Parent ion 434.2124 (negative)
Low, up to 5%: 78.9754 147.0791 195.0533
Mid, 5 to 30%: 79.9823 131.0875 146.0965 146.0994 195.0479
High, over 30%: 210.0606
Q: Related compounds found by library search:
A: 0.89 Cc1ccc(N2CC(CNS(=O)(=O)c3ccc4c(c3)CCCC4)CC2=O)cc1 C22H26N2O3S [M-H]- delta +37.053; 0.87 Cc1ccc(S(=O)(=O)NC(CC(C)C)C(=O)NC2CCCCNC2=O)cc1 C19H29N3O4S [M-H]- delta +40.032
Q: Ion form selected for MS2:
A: [M-H]-
Q: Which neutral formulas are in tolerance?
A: C15H33N9O2S2 (-0.4 ppm), C14H35ClFN7O3S (+0.5 ppm), C22H33N3O4S (+1.1 ppm), C23H29N7S (-1.9 ppm); 105 CHNOPSFCl formulas within 10 ppm
Q: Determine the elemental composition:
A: C22H33N3O4S
Q: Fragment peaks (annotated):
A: 210.0606 C10H12NO2S-; 195.0479 C10H11O2S-; 131.0875 C10H11-
Q: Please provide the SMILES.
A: CC(C)(C)C(NC(=O)C1CCN(S(=O)(=O)c2ccc3c(c2)CCCC3)CC1)C(N)=O
Q: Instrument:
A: Bruker timsTOF Pro 2
Q: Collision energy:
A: 60 eV
Q: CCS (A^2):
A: 196.9
